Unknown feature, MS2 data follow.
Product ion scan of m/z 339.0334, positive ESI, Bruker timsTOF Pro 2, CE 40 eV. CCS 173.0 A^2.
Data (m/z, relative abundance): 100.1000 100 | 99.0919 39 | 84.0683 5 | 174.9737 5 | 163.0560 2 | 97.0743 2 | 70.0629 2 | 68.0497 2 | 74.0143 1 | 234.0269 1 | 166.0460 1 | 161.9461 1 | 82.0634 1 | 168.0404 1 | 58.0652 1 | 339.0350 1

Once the [M+H]+ adduct is accounted for, M = 339.0334 - 1.0073 = 338.0261 Da.
Taking C12H16Cl2N2O3S from the 126 candidates at 10 ppm (+0.8 ppm error, RDBE 5).
Given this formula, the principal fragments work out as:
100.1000 C5H12N2+, loss of C7H5Cl2O3S
99.0919 C5H11N2+, loss of C7H6Cl2O3S
84.0683 C4H8N2+, loss of C8H9Cl2O3S
Fragments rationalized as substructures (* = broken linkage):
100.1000 *N1CCN(C)CC1
99.0919 *N1CCN(C)CC1
84.0683 *N1CCN(*)CC1
Best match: 1-(2,5-dichloro-4-methoxybenzenesulfonyl)-4-methylpiperazine (C12H16Cl2N2O3S), SMILES O=S(=O)(c1cc(Cl)c(OC)cc1Cl)N1CCN(C)CC1
